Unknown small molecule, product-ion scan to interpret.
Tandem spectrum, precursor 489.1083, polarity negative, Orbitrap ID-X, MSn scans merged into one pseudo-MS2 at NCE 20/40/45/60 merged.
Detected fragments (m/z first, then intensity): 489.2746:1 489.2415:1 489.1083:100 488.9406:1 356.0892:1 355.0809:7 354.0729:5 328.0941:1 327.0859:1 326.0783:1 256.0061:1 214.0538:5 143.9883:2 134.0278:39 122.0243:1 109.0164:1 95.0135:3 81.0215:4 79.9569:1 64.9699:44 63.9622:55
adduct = [M-H]-
precursor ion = C24H20F3N2O4S-
fragments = 134.0278 C4H8NO2S-, 64.9699 HO2S-, 63.9622 O2S-
formula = C24H21F3N2O4S
groups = ketone; sulfonamide; benzene ring; pyridine; pyrrolidine; trifluoromethyl
name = TBOPP
smiles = O=C(Cn1cc(S(=O)(=O)N2CCCC2)ccc1=O)c1ccc(-c2cccc(C(F)(F)F)c2)cc1
